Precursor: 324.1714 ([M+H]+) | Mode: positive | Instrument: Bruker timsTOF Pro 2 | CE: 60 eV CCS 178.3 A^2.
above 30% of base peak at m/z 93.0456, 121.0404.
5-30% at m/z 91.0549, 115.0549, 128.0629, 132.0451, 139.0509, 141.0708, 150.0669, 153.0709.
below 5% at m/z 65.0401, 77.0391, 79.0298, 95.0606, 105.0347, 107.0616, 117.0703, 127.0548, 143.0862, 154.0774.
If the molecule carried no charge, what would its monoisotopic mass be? 323.1634. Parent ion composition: C19H22N3O2+. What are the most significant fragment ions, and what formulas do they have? 150.0669 C7H8N3O+; 128.0629 C10H8+; 121.0404 C6H5N2O+; 115.0549 C9H7+; 93.0456 C5H5N2+. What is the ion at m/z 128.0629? C10H8+. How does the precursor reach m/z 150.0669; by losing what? C12H14O. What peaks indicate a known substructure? 91.0549 = benzyl/tropylium, 77.0391 = phenyl. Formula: C19H21N3O2. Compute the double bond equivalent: 11. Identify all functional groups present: amide, benzene ring. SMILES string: C(=O)(c1ccc(C)nn1)N1CC2(CCOCC2)C1c1ccccc1.
